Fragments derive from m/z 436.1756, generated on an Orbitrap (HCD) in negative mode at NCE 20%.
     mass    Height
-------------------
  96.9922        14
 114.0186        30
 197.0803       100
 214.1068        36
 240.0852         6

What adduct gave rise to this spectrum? [M-H]-. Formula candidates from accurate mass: C18H30ClF2N5OS (+0.3 ppm), C12H32ClN7O6S (+1.2 ppm), C25H27NO6 (-2.2 ppm), C13H25ClF5N9 (-2.9 ppm), C17H34ClF2NO5S (+3.3 ppm); 77 CHNOPSFCl formulas within 5 ppm. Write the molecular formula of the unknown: C25H27NO6. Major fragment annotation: 214.1068 C10H16NO4-; 197.0803 C10H13O4-; 114.0186 C4H4NO3-. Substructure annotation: carboxylic acid; ester; carbamate; benzene ring. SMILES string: O=C(CC(NC(=O)OCC1c2ccccc2-c2ccccc21)C(=O)O)OC1CCCCC1. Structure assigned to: Fmoc-Asp(OcHex)-OH.
